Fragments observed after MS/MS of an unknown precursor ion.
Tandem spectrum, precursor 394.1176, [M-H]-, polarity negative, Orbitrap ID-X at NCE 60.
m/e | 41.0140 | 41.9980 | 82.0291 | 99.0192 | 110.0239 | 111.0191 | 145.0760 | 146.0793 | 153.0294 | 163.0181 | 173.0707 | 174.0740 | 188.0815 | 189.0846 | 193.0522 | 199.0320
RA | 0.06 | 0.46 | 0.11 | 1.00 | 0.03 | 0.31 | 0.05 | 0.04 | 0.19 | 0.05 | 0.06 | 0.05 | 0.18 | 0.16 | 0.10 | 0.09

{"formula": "C18H22ClN3O5", "smiles": "C(=O)(CCC(NC(=O)NCCc1c[nH]c2ccc(Cl)cc12)C(=O)OC)OC"}
